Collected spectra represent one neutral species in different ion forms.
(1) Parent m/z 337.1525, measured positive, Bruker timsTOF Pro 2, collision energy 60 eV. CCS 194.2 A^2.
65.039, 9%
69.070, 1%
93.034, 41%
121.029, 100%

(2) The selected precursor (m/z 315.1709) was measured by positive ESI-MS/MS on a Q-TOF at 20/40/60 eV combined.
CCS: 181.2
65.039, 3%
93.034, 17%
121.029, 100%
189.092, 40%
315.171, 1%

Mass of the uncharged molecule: 314.1633 from 337.1525 as [M+Na]+; 314.1636 from 315.1709 as [M+H]+.
Give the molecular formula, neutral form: C18H22N2O3. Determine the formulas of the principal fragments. from the [M+H]+ precursor, 189.092 C12H13O2+, 121.029 C7H5O2+, 93.034 C6H5O+, 65.039 C5H5+. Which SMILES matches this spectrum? Cc1cc(CN(C)C(=O)c2ccc(OC3CCCC3)cc2)no1.
